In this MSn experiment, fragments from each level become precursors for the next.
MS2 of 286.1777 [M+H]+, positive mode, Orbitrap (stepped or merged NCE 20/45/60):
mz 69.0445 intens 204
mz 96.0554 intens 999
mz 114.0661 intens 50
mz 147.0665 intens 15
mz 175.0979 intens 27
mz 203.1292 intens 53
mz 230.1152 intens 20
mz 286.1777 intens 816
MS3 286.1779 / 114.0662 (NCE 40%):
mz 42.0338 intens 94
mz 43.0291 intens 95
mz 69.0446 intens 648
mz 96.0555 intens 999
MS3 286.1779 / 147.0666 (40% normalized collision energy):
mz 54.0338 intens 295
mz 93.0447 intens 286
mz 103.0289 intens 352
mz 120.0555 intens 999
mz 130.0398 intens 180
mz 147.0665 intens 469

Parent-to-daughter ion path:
C14H20N7+, minus C7H13N3 gives C7H7N4+
{"formula": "C14H19N7", "smiles": "n1cc(CNc2nccn3nc(C(C)(C)C)cc23)nn1C", "name": "2-tert-butyl-N-[(2-methyl-2H-1,2,3-triazol-4-yl)methyl]pyrazolo[1,5-a]pyrazin-4-amine"}
